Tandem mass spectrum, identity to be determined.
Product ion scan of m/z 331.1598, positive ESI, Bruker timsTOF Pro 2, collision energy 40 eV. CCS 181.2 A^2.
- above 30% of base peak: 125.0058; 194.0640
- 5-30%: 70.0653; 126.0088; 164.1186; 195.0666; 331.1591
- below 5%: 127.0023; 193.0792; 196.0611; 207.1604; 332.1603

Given [M+H]+, one obtains M = 331.1598 - 1.0073 = 330.1525 Da.
10 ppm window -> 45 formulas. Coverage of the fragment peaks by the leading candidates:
C14H23FN4O2S -0.2 ppm, 94%
C15H27N2O2PS -1.7 ppm, 94%
C16H27ClN2OS -2.2 ppm, 94%
C17H22N4OS +3.3 ppm, 96%
C19H20F2N2O -5.6 ppm, 96%
The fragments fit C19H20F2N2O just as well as C17H22N4OS, but the true formula is C17H22N4OS (+3.3 ppm, RDBE 9).
Identify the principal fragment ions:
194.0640 C10H12NOS+, loss of C7H11N3
164.1186 C9H14N3+, loss of C8H9NOS
125.0058 C6H5OS+, loss of C11H18N4
70.0653 C4H8N+, loss of C13H15N3OS
Fragmentation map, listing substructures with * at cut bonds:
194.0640 *CCN(CC*)C(=O)c1ccc(C)s1
125.0058 *C(=O)c1ccc(C)s1
We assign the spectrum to 4-[4-(5-methylthiophene-2-carbonyl)piperazin-1-yl]-2-(propan-2-yl)pyrimidine, formula C17H22N4OS, SMILES Cc1ccc(C(=O)N2CCN(c3ccnc(C(C)C)n3)CC2)s1.
